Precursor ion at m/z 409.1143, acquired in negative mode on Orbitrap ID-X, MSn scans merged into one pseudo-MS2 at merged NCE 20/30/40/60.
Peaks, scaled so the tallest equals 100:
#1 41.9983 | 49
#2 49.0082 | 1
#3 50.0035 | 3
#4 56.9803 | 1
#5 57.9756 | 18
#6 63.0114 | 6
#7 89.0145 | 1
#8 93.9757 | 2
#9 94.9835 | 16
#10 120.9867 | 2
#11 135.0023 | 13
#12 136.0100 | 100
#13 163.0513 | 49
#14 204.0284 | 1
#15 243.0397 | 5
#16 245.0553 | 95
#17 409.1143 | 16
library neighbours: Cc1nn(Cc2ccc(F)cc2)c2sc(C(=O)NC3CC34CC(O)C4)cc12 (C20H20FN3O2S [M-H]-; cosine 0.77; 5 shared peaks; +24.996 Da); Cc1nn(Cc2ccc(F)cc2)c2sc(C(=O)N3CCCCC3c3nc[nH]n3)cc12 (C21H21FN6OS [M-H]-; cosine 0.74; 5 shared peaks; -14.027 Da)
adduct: [M-H]-
neutral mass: 410.1213
candidate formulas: C13H21ClF2N8OS (0.0 ppm), C21H19FN4O2S (+0.7 ppm), C13H29ClFN2O5PS (+2.1 ppm), C12H20ClFN8O5 (-3.3 ppm), C13H24F2O12 (-4.9 ppm); 106 CHNOPSFCl formulas within 5 ppm
formula: C21H19FN4O2S
precursor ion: C21H18FN4O2S-
fragments: 245.0553 C13H10FN2S-; 136.0100 C6H4N2S-; 41.9983 CNO-
diagnostic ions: 41.9983 = cyanate
rdbe: 14
smiles: Cc1nn(Cc2ccc(F)cc2)c2sc(C(=O)NCCc3ccc(=O)[nH]c3)cc12
